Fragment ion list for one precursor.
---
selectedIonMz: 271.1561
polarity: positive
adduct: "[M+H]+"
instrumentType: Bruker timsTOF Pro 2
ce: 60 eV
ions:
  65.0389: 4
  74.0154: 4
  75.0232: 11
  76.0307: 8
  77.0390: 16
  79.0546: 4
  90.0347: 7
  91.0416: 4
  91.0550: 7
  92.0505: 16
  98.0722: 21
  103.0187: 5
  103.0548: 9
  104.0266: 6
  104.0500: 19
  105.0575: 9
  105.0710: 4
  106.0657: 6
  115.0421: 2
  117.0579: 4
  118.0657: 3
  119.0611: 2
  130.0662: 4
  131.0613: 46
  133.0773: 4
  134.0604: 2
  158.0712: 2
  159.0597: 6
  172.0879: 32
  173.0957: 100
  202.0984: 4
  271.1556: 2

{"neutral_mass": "270.1481", "precursor_ion": "C15H19N4O+", "fragments": "172.0879 C10H10N3+; 104.0500 C7H6N+; 98.0722 C4H8N3+", "diagnostic_ions": "77.0390 = phenyl", "formula": "C15H18N4O", "rdbe": "9", "groups": "amide; benzene ring; pyrrolidine", "smiles": "Cc1nc(C)n(-c2ccc(C(=O)N3CCCC3)cc2)n1"}
